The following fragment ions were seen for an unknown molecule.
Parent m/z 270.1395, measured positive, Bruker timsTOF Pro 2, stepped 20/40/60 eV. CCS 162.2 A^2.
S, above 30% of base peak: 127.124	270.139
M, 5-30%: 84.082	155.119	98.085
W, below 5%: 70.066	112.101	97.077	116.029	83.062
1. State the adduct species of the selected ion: [M+H]+
2. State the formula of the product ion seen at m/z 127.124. C7H15N2+
3. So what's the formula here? C11H19N5OS
4. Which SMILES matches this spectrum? CCN1CCN(CC(=O)Nc2nnc(C)s2)CC1
